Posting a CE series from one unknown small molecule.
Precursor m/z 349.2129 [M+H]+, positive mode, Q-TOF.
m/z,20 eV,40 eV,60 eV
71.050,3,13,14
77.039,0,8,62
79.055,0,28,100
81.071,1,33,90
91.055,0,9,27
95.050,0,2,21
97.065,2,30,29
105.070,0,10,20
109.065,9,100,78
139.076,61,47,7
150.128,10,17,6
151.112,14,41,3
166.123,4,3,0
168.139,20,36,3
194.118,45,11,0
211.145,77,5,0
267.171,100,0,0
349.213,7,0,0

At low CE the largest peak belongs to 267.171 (C14H23N2O3+); by high CE, 79.055 (C6H7+) is largest.
1. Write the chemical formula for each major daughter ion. 267.171 C14H23N2O3+; 211.145 C11H19N2O2+; 194.118 C11H16NO2+; 168.139 C10H18NO+; 151.112 C10H15O+; 150.128 C10H16N+; 139.076 C8H11O2+; 109.065 C7H9O+
2. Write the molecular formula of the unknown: C19H28N2O4
3. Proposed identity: N-[2-methoxy-1-(5-methylfuran-2-yl)ethyl]-1-(oxolan-2-yl)-2-azaspiro[3.3]heptane-2-carboxamide
4. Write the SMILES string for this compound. COCC(NC(=O)N1CC2(CCC2)C1C1CCCO1)c1ccc(C)o1
